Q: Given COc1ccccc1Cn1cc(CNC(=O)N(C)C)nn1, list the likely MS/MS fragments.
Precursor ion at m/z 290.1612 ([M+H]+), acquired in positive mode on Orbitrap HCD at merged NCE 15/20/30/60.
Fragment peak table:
strong (>30%): 121.064 91.054
medium (5-30%): 258.135 109.064 245.103 290.161 93.069 119.060 46.065
weak (<5%): 123.055 65.038
